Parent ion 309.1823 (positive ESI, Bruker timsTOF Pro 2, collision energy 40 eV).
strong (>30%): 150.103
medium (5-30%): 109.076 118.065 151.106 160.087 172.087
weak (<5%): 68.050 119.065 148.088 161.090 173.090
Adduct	[M+NH4]+
Neutral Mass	291.1471
Precursor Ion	C16H25N2O4+
Fragments	172.087 C12H12O+, 160.087 C11H12O+, 150.103 C10H14O+
Formula	C16H21NO4
Rdbe	7
Groups	lactone, amide, benzene ring
Smiles	CC(C)NC(=O)COc1ccc2c(c1)C(C)(C)CC(=O)O2
